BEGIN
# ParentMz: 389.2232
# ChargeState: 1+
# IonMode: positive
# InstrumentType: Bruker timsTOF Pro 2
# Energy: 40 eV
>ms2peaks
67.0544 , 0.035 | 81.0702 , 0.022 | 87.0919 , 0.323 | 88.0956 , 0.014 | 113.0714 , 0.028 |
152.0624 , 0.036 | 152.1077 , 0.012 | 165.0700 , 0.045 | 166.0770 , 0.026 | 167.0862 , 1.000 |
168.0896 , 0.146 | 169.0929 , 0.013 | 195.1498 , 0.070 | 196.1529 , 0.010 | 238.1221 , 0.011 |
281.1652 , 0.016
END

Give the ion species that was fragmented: [M+H]+
Formula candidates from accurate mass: C16H30FN6O2P (+1.9 ppm), C25H28N2O2 (+2.2 ppm), C18H25FN8O (+6.2 ppm), C20H26F2N6 (-7.2 ppm); 64 CHNOPSFCl formulas within 10 ppm
State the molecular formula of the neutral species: C25H28N2O2
Can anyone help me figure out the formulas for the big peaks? 195.1498 C11H19N2O+; 167.0862 C13H11+; 87.0919 C4H11N2+
SMILES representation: O=C(CC1C=CCC1)N1CCN(C(=O)C(c2ccccc2)c2ccccc2)CC1
